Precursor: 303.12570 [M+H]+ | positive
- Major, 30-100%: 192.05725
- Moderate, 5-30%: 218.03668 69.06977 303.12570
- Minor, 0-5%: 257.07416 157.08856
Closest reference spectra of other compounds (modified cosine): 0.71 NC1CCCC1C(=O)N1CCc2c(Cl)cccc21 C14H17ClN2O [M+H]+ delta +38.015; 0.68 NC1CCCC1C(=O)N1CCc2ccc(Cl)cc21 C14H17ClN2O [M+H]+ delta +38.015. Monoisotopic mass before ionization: 302.1186. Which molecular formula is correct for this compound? C17H19ClN2O. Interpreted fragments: 218.03668 C12H9ClNO+, 192.05725 C11H11ClN+, 69.06977 C5H9+. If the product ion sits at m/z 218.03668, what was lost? C5H11N. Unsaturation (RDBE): 9. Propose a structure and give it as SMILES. Cc1[nH]c(-c2ccc(Cl)cc2)cc1C(=O)NC1CCCC1. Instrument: Orbitrap ID-X. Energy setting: 30% (normalized).
